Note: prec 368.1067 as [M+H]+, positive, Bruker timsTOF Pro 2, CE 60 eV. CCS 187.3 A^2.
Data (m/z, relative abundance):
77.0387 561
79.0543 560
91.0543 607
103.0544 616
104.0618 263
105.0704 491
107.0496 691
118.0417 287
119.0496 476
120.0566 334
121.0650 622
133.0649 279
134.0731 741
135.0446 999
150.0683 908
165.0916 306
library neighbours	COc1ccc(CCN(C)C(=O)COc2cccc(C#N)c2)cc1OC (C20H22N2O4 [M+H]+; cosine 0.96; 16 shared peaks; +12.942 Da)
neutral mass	367.0987
formula	C18H19ClFNO4
fragments	135.0446 C8H7O2+, 121.0650 C8H9O+, 107.0496 C7H7O+, 105.0704 C8H9+, 103.0544 C8H7+, 91.0543 C7H7+, 79.0543 C6H7+, 77.0387 C6H5+
smiles	N(CCc1ccc(OC)c(OC)c1)C(=O)COc1ccc(F)c(Cl)c1
